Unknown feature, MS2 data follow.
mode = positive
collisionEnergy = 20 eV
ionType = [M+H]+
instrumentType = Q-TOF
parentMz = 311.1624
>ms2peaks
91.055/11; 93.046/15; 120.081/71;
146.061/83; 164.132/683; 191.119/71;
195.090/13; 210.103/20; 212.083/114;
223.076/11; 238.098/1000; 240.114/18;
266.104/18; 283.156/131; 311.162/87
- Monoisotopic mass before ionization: 310.1542
- Precursor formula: C16H19N6O+
- Main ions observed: 191.119 C11H15N2O+; 164.132 C10H16N2+; 146.061 C9H8NO+; 120.081 C8H10N+
- Which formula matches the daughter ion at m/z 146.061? C9H8NO+
- Mass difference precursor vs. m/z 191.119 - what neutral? C5H4N4
- Give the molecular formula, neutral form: C16H18N6O
- RDBE: 11
- Annotated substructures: amide, tertiary amine, benzene ring, pyridine
- Propose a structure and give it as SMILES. CN(C)CCc1ccc(NC(=O)c2cccn3nnnc23)cc1
